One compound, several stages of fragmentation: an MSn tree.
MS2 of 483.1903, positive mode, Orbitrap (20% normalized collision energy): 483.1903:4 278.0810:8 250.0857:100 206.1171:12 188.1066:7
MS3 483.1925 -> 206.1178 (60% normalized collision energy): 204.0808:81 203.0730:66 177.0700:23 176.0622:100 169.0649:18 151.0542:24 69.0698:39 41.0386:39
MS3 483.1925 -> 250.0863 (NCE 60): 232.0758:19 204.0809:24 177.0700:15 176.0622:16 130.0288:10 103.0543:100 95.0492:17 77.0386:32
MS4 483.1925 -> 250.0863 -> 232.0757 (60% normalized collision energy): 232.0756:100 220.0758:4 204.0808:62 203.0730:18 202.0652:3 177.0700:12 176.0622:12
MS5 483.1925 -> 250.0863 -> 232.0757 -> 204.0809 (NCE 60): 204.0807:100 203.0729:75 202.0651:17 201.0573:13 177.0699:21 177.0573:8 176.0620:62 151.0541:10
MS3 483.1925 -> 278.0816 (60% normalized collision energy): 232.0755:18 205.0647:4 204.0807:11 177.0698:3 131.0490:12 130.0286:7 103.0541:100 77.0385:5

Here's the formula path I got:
C29H27N2O5+ -(C17H11NO3)-> C12H16NO2+
C29H27N2O5+ -(C13H15NO3)-> C16H12NO2+ -(H2O)-> C16H10NO+ -(CO)-> C15H10N+
C29H27N2O5+ -(C12H15NO2)-> C17H12NO3+
Question: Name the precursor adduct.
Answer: [M+H]+
Question: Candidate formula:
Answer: C29H26N2O5
Question: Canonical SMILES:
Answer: CC1(C)CN(c2ccccc2)C(=O)C1OC(=O)C(Cc1ccccc1)N1C(=O)c2ccccc2C1=O
